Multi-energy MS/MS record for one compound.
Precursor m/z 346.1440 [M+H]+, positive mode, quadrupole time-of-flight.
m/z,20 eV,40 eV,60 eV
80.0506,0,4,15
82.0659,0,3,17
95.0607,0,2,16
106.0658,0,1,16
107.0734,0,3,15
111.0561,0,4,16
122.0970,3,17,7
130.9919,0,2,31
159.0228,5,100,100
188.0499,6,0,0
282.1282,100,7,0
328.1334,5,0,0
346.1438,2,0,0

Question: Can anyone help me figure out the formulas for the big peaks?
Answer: 282.1282 C13H20N3O2S+; 130.9919 C3H3N2O2S+; 122.0970 C8H12N+; 95.0607 C5H7N2+; 82.0659 C5H8N+; 80.0506 C5H6N+
Question: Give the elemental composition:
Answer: C14H23N3O5S
Question: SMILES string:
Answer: CCn1cc(S(=O)(=O)N2CCC(O)(C(C)(C)C(=O)O)CC2)cn1
